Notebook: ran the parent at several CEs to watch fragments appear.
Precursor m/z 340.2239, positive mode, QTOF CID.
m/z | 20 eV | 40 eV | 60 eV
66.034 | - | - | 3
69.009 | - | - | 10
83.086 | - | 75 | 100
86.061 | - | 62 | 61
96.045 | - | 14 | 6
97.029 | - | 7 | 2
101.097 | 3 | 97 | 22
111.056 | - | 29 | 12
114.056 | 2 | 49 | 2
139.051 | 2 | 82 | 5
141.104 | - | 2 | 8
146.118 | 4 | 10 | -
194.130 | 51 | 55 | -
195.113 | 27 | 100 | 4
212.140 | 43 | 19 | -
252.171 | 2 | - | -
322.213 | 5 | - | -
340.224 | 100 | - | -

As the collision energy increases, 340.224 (C17H30N3O4+) gives way to 83.086 (C6H11+) as the dominant ion.
adduct: [M+H]+
formula: C17H29N3O4
smiles: CC(C)(C)c1noc(CCCC(=O)NC(C)(C)C(C)(C)C(=O)O)n1
